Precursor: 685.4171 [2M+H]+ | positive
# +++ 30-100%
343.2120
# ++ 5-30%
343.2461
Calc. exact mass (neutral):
342.2056
Which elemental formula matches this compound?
C19H26N4O2
Major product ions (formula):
343.2120 C19H27N4O2+
Which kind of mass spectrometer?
Bruker timsTOF Pro 2
Energy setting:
20 eV
CCS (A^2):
272.7
